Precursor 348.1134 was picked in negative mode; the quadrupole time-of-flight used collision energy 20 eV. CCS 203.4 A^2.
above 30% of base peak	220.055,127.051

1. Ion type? [M-H]-
2. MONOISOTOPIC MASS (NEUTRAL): 349.1209
3. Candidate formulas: C11H24FNO8S (0.0 ppm), C15H19N5O3S (-0.5 ppm), C12H17F2N5O5 (+2.6 ppm), C12H18ClF2N7O (-6.5 ppm); 78 CHNOPSFCl formulas within 10 ppm
4. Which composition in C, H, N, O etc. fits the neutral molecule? C15H19N5O3S
5. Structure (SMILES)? CCNC(=O)CNC(=O)Nc1nnc(Cc2ccc(OC)cc2)s1
